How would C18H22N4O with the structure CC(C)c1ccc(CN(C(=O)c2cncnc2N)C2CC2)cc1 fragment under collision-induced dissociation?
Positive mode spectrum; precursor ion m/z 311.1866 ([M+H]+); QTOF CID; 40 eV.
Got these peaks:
79.0551 2 C6H7+
91.0550 15 C7H7+
93.0705 4 C7H9+
103.0549 2 C8H7+
105.0705 72 C8H9+
115.0548 3 C9H7+
117.0707 8 C9H9+
118.0783 10 C9H10+
122.0359 3 C5H4N3O+
131.0867 9 C10H11+
133.1019 100 C10H13+
CCS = 180.6
